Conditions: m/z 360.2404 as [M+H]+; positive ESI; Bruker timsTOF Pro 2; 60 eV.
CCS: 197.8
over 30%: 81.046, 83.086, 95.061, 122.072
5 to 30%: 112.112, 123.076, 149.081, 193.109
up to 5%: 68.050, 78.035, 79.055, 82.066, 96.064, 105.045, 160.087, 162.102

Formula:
C19H29N5O2
Inferred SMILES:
CNc1nc(C)cc(C(=O)N2CCOC3(CN(CC4CCCC4)C3)C2)n1
Name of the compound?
4-[2-(cyclopentylmethyl)-5-oxa-2,8-diazaspiro[3.5]nonane-8-carbonyl]-N,6-dimethylpyrimidin-2-amine
